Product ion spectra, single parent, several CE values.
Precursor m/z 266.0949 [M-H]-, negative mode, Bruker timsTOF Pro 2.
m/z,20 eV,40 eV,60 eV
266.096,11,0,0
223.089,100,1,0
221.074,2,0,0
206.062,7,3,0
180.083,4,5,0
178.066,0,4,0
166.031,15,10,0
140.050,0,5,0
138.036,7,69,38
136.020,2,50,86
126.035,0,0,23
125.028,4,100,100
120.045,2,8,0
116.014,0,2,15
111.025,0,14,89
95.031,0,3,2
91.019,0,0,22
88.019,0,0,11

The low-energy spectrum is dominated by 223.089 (C11H12FN2O2-), the high-energy spectrum by 125.028 (C6H4FNO-).
{"formula": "C12H14FN3O3", "smiles": "CC1CN(CC(=O)NC(N)=O)c2cccc(F)c2O1"}
